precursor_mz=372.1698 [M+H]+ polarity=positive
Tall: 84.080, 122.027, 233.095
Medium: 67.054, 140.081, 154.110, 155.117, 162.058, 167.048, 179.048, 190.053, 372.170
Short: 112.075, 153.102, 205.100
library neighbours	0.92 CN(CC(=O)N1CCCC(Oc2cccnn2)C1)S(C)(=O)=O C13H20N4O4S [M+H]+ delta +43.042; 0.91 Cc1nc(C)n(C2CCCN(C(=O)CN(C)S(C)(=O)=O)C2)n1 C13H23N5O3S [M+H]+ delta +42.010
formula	C15H25N5O4S
fragments	233.095 C9H17N2O3S+, 179.048 C5H11N2O3S+, 140.081 C6H10N3O+, 122.027 C3H8NO2S+, 84.080 C5H10N+
rdbe	6
smiles	CN(C)c1nccnc1OC1CCCN(C(=O)CN(C)S(C)(=O)=O)C1
instrument	Orbitrap ID-X
collision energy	30% (normalized)
